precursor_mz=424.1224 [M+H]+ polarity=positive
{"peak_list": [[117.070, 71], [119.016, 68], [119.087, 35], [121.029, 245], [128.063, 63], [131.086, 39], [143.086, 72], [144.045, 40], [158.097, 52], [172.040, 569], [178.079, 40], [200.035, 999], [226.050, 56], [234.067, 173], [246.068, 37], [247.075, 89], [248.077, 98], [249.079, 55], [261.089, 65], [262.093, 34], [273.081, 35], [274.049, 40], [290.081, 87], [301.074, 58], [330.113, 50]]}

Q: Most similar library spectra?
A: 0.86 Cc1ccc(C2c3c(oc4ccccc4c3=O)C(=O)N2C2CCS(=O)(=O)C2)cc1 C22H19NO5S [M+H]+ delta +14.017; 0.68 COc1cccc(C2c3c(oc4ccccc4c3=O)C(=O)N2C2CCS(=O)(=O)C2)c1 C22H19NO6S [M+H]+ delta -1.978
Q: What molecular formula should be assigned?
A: C23H21NO5S
Q: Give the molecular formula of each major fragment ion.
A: 248.077 C13H14NO2S+, 247.075 C17H11O2+, 234.067 C16H10O2+, 200.035 C11H6NO3+, 172.040 C10H6NO2+
Q: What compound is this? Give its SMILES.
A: CCc1ccc(C2c3c(oc4ccccc4c3=O)C(=O)N2C2CCS(=O)(=O)C2)cc1
Q: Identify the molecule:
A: 2-(1,1-dioxo-1lambda6-thiolan-3-yl)-1-(4-ethylphenyl)-1H,2H,3H,9H-chromeno[2,3-c]pyrrole-3,9-dione
Q: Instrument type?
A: Bruker timsTOF Pro 2
Q: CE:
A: 60 eV
Q: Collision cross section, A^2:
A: 199.4
